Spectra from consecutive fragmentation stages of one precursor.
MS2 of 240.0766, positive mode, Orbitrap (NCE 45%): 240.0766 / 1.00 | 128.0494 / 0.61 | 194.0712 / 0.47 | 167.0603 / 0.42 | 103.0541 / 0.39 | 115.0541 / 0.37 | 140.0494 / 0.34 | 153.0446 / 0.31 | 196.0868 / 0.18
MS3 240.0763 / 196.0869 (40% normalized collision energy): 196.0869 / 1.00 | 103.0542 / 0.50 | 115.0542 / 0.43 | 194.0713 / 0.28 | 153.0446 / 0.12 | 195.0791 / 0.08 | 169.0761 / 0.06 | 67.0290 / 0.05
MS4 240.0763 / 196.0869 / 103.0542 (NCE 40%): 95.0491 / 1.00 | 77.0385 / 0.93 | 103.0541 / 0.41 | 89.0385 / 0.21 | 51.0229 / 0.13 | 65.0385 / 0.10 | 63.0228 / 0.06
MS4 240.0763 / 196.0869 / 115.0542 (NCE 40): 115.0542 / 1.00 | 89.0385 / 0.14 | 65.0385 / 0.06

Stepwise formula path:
C13H10N3O2+, minus CO2 gives C12H10N3+
Adduct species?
[M+H]+
MolecularFormula:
C13H9N3O2
Which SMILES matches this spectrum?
n1c(C(=O)O)cc2nccc(-c3ccccc3)n12
